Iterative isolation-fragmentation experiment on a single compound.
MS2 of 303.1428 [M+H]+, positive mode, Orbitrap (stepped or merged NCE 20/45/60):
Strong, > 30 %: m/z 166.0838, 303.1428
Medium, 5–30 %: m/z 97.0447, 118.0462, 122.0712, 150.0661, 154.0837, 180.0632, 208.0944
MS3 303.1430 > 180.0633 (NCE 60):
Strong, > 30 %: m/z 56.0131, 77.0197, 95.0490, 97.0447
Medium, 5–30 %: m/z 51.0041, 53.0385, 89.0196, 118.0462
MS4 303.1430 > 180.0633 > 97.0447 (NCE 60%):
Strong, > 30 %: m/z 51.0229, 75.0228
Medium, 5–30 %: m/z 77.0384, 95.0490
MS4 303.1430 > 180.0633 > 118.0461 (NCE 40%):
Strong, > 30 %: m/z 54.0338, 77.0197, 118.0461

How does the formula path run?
C13H18F3N4O+ -(C6H9N3)-> C7H9F3NO+ -(CH3F2NO)-> C6H6F+
C13H18F3N4O+ -(C6H9N3)-> C7H9F3NO+ -(C2H3FO)-> C5H6F2N+
1. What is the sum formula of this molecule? C13H17F3N4O
2. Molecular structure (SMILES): n12cnnc1CCC(C(=O)N1CCC(C(F)(F)F)CC1)C2
